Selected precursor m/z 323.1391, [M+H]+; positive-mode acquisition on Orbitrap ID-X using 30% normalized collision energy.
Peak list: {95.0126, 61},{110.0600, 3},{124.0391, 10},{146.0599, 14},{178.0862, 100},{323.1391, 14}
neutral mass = 322.1317
formula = C19H18N2O3
fragments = 178.0862 C10H12NO2+, 146.0599 C9H8NO+, 124.0391 C6H6NO2+, 110.0600 C6H8NO+, 95.0126 C5H3O2+
groups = amide; benzene ring; pyridine; piperidine; furan
smiles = c1occc1C(=O)N1CCC(Oc2cccc3cccnc23)CC1
